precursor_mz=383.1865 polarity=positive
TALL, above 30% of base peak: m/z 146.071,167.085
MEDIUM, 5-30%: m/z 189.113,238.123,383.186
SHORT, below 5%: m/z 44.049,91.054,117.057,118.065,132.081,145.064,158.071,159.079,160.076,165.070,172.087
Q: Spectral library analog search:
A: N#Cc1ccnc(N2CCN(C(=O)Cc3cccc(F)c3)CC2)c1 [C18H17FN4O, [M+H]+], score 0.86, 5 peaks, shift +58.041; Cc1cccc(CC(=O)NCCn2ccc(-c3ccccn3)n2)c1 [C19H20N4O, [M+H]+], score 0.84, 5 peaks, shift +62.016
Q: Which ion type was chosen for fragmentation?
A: [M+H]+
Q: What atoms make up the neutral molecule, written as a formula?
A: C24H22N4O
Q: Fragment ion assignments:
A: 238.123 C16H16NO+; 189.113 C10H13N4+; 167.085 C13H11+; 146.071 C8H8N3+; 91.054 C7H7+
Q: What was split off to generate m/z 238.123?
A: C8H7N3
Q: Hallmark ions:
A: 91.054 = benzyl/tropylium
Q: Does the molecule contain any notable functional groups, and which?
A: amide, benzene ring, pyridine, pyrazole
Q: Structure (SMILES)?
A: O=C(NCCn1cc(-c2cccnc2)cn1)C(c1ccccc1)c1ccccc1
Q: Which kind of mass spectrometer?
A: Orbitrap ID-X
Q: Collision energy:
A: NCE 45%
